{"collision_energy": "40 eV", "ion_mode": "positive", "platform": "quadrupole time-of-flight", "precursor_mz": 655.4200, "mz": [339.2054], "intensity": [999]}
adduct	[2M+Na]+
formula	C19H28N2O2
